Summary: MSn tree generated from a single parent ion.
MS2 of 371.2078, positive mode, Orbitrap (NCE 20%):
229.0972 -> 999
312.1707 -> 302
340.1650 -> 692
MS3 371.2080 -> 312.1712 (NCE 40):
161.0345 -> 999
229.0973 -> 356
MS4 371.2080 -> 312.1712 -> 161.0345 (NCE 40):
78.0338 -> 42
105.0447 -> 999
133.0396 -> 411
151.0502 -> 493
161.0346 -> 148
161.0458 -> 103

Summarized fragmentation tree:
C20H27N4O3+ -(C2H5NO)-> C18H22N3O2+ -(C10H17N)-> C8H5N2O2+
- Selected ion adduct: [M+H]+
- Identify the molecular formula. C20H26N4O3
- Compound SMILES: CNC(=O)C1CCCCN1C(=O)c1ccc2c(c1)[nH]c(=O)n2C1CCCC1
